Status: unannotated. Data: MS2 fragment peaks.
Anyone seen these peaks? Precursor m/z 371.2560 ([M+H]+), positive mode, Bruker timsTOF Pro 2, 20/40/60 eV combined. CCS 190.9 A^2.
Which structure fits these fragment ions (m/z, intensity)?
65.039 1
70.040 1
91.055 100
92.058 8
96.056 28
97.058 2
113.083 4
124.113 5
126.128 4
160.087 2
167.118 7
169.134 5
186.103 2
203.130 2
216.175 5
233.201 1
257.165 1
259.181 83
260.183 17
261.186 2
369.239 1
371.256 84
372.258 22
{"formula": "C20H30N6O", "groups": "tertiary amine; urea; benzene ring; piperidine", "smiles": "CC(NC(=O)NCC1(CC)CCN(Cc2ccccc2)CC1)c1nc[nH]n1"}
